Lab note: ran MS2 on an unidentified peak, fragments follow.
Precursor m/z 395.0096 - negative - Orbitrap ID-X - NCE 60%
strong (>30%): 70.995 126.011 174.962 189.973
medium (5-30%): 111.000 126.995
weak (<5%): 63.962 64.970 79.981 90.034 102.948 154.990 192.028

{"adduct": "[M-H]-", "formula": "C17H14ClFN2O2S2", "smiles": "O=S(=O)(NCCc1csc(-c2ccc(F)cc2)n1)c1cccc(Cl)c1"}
